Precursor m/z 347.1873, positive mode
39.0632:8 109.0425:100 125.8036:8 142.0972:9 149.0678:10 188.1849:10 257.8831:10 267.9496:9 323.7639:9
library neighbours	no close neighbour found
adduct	[M+H]+
candidate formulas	C18H23FN4O2 (-1.4 ppm), C11H23FN10S (-3.4 ppm), C17H28ClFN2O2 (-6.7 ppm), C13H29ClF2N4S (+8.9 ppm); 45 CHNOPSFCl formulas within 10 ppm
formula	C18H23FN4O2
smiles	Fc1ccccc1COC1CCCN(Cc2nnc3n2CCOC3)C1
instrument	Bruker timsTOF Pro 2
collision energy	40 eV
ccs	262.3
